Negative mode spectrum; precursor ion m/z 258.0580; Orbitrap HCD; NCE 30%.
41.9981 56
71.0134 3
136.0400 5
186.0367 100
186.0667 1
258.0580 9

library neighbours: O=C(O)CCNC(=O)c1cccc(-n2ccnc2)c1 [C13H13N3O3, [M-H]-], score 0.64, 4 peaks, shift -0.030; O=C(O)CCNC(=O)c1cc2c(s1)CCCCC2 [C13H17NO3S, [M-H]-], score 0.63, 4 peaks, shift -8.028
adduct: [M-H]-
candidate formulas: C7H16ClFN3O2P (0.0 ppm), C11H11F2NO4 (-1.3 ppm), C14H10FNO3 (+3.1 ppm); 14 CHNOPSFCl formulas within 5 ppm
formula: C11H11F2NO4
fragments: 186.0367 C8H6F2NO2-; 136.0400 C7H6NO2-; 71.0134 C3H3O2-; 41.9981 CNO-
diagnostic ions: 41.9981 = cyanate
smiles: C(CC(=O)O)NC(=O)c1cccc(OC(F)F)c1
